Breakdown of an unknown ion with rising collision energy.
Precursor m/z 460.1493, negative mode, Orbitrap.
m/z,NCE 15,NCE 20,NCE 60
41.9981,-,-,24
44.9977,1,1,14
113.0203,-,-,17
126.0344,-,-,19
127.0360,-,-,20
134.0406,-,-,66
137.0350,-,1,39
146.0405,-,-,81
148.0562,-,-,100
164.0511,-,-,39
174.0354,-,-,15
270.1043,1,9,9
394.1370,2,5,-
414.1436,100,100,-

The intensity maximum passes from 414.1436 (C22H19F3N3O2-) at low energy to 148.0562 (C9H7FN-) at high energy.
Adduct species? [M+HCOO]-. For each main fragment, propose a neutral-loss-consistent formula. 414.1436 C22H19F3N3O2-, 148.0562 C9H7FN-, 146.0405 C9H5FN-, 137.0350 C6H5N2O2-, 134.0406 C8H5FN-, 127.0360 C7H5F2-, 126.0344 C9H4N-, 113.0203 C6H3F2-. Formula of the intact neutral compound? C22H20F3N3O2. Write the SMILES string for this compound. O=C(Cc1c[nH]c2ccc(F)cc12)NC1CCCN(Cc2ccc(F)cc2F)C1=O.
